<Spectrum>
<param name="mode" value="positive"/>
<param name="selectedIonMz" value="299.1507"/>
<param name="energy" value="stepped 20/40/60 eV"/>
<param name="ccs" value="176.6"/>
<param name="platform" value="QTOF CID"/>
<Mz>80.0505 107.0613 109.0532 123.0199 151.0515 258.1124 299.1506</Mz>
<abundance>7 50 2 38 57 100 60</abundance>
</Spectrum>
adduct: [M+H]+
formula: C16H18N4O2
smiles: C=CCC(NC(=O)c1cnn2c1OCCC2)c1ccncc1
